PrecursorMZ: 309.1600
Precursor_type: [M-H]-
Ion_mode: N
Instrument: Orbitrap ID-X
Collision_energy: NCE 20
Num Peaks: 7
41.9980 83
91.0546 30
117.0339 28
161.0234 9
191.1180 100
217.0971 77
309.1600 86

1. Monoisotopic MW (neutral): 310.1681
2. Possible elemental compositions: C14H23ClN6 (0.0 ppm), C19H22N2O2 (-2.7 ppm), C12H22N8S (-5.0 ppm); 13 CHNOPSFCl formulas within 5 ppm
3. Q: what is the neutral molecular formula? C19H22N2O2
4. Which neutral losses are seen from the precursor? C7H8 (toluene) to 217.0971
5. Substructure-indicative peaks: 41.9980 = cyanate
6. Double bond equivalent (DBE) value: 10
7. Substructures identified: amide, benzene ring
8. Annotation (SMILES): O=C(Cc1ccccc1)NCCCNC(=O)Cc1ccccc1
